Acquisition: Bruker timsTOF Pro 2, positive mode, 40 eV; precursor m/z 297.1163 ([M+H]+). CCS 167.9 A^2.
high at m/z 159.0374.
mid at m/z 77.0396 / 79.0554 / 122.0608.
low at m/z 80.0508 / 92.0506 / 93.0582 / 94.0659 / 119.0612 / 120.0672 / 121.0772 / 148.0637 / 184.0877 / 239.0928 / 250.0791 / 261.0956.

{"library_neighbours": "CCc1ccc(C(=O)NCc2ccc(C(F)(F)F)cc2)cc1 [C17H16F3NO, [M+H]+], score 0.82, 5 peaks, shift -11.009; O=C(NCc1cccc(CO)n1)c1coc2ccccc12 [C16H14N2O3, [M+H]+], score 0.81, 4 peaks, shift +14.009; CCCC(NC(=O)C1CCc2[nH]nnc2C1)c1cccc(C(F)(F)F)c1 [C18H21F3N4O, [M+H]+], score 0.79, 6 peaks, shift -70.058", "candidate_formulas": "C13H14F2N4O2 (+1.8 ppm), C12H19ClF2N2O2 (-4.4 ppm), C16H13FN4O (+5.7 ppm), C12H18F2O6 (+6.3 ppm), C14H23Cl2FO (-6.7 ppm); 31 CHNOPSFCl formulas within 10 ppm", "formula": "C13H14F2N4O2", "fragments": "159.0374 C6H5F2N2O+", "name": "5-(difluoromethyl)-N-{[6-(hydroxymethyl)pyridin-2-yl]methyl}-1-methyl-1H-pyrazole-3-carboxamide", "smiles": "Cn1nc(C(=O)NCc2cccc(CO)n2)cc1C(F)F"}
